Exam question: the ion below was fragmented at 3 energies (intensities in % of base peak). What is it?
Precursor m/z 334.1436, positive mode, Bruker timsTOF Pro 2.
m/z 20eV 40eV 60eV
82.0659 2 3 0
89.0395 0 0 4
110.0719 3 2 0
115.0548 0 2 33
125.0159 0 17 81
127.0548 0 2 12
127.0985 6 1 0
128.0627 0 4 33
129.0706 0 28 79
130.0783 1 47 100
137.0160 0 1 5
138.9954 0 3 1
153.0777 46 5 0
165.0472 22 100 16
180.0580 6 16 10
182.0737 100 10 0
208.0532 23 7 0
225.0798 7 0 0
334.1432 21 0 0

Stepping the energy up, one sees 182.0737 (C10H13ClN+) lose its lead to 130.0783 (C10H10+).
What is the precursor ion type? [M+H]+. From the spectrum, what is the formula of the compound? C16H20ClN5O. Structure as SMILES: C(C)n1cc(CNC(=O)N2CCCC2c2ccccc2Cl)nn1.
